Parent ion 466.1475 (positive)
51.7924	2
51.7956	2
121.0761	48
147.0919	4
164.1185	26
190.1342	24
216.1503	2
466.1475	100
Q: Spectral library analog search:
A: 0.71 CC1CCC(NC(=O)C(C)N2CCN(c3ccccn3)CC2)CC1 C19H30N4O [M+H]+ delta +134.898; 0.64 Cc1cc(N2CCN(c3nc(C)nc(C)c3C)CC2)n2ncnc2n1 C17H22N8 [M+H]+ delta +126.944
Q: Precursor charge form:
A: [M+H]+
Q: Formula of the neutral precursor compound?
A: C21H27N3O5S2
Q: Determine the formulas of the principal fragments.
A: 190.1342 C11H16N3+; 164.1185 C9H14N3+; 121.0761 C7H9N2+
Q: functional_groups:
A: sulfone, tertiary amine, benzene ring, pyridine, piperazine
Q: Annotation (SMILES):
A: CCOc1ccc(S(=O)(=O)C2CS(=O)(=O)CC2N2CCN(c3ccccn3)CC2)cc1
Q: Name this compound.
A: (3R,4S)-3-[(4-ethoxyphenyl)sulfonyl]-4-[4-(2-pyridyl)piperazino]tetrahydro-1H-1lambda~6~-thiophene-1,1-dione
Q: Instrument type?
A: Orbitrap ID-X
Q: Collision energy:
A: 20% (normalized)
